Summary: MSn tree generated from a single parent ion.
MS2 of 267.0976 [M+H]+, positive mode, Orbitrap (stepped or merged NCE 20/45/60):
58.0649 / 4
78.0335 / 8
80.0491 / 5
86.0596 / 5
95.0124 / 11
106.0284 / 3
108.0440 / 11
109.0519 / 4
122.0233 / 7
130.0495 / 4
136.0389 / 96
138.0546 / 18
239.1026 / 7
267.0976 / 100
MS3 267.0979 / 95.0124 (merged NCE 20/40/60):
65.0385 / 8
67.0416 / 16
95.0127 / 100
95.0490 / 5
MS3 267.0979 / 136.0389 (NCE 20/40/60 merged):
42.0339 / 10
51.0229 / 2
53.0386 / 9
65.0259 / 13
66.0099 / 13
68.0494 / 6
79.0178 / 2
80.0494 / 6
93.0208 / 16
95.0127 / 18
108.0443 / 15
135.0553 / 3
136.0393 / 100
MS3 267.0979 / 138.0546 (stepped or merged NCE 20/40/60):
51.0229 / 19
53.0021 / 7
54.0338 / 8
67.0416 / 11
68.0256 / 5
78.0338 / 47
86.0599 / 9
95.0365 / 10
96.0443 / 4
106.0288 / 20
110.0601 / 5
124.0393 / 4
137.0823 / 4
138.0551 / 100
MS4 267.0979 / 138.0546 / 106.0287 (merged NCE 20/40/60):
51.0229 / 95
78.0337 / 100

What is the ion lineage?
C12H15N2O5+, minus C7H12N2O3 gives C5H3O2+
C12H15N2O5+, minus C5H9NO3 gives C7H6NO2+
C12H15N2O5+, minus C5H7NO3 gives C7H8NO2+, minus CH4O gives C6H4NO+
formula: C12H14N2O5
smiles: COc1ccc(C(=O)N2CCOC(C(=O)O)C2)cn1
